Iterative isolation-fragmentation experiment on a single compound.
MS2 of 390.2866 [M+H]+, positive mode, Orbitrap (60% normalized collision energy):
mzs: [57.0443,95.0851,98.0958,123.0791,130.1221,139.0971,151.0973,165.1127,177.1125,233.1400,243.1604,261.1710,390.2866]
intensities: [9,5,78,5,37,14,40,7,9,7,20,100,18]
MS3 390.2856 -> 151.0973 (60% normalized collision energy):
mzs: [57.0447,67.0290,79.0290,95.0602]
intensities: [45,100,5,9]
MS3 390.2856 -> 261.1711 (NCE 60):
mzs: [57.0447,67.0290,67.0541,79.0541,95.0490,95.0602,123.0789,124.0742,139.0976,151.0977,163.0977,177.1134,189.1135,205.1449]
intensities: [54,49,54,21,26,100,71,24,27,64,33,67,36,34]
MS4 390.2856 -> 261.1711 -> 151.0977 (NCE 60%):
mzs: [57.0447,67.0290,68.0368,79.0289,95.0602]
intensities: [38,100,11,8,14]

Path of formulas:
C21H36N5O2+ -(C14H25NO2)-> C7H11N4+
C21H36N5O2+ -(C7H15NO)-> C14H21N4O+ -(C7H10O)-> C7H11N4+
State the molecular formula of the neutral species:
C21H35N5O2
Substance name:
3-{1-[6-(ETHYLAMINO)PYRIMIDIN-4-YL]PIPERIDIN-4-YL}-1-[4-(METHOXYMETHYL)PIPERIDIN-1-YL]PROPAN-1-ONE
Inferred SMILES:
CCNc1cc(N2CCC(CCC(=O)N3CCC(COC)CC3)CC2)ncn1
